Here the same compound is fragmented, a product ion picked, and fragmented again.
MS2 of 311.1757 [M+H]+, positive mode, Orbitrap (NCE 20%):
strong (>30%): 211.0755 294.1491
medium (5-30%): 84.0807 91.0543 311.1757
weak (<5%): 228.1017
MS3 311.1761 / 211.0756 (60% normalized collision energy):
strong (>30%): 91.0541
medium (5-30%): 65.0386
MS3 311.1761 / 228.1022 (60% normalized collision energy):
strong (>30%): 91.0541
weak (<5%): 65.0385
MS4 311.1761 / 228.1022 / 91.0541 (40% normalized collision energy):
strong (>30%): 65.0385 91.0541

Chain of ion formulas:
C19H23N2O2+, minus C5H12N2 gives C14H11O2+
C19H23N2O2+, minus C5H9N gives C14H14NO2+, minus C7H7NO2 gives C7H7+
Q: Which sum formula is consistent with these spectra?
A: C19H22N2O2
Q: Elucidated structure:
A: c1ccc(COc2ccc(C(=O)NCC3(N)CCC3)cc2)cc1
